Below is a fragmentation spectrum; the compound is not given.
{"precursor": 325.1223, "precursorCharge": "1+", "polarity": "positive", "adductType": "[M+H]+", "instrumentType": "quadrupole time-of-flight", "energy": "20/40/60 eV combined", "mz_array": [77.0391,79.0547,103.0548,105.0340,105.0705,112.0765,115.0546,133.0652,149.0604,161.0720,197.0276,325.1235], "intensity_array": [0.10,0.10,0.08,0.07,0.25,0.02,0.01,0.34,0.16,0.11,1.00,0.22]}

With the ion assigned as [M+H]+, the free molecule has mass 325.1223 - 1.0073 = 324.1150.
Tolerance 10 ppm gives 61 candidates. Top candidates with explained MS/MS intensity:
C14H18FN4O2P -0.4 ppm, 100%
C15H18ClFN4O -0.9 ppm, 100%
C13H14F2N6O2 +1.2 ppm, 100%
C15H20N2O4S +2.0 ppm, 100%
C13H17FN6OS -5.7 ppm, 100%
No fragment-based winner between C15H20N2O4S and C13H14F2N6O2; C15H20N2O4S is assigned (+2.0 ppm, RDBE 7).
How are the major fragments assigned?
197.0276 C9H9O3S+, loss of C6H12N2O
133.0652 C9H9O+, loss of C6H12N2O3S
105.0705 C8H9+, loss of C7H12N2O4S
105.0340 C7H5O+, loss of C8H16N2O3S
103.0548 C8H7+, loss of C7H14N2O4S
79.0547 C6H7+, loss of C9H14N2O4S
77.0391 C6H5+, loss of C9H16N2O4S; phenyl
Bond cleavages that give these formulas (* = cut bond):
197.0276 *S(=O)(=O)c1ccc2c(c1)CCCO2
133.0652 *c1ccc2c(c1)CCCO2
Taken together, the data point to N(C1CCC(=O)NC1C)S(=O)(=O)c1ccc2c(c1)CCCO2 (C15H20N2O4S).
